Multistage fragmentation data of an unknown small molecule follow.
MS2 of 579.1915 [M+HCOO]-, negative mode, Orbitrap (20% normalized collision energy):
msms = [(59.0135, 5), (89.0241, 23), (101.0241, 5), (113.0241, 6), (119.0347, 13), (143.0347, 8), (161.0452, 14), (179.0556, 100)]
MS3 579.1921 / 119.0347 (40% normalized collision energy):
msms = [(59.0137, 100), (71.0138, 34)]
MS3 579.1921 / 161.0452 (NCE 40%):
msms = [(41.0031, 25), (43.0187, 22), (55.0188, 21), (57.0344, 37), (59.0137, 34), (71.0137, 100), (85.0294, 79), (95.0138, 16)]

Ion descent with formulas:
C24H35O16-, minus C20H28O12 gives C4H7O4-
C24H35O16-, minus C18H26O11 gives C6H9O5-
Molecular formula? C23H34O14. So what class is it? Carbohydrates and carbohydrate conjugates. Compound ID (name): Isosyringinoside. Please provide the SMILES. COc1cc(C=CCOC2OC(CO)C(O)C(O)C2O)cc(OC)c1OC1OC(CO)C(O)C(O)C1O.
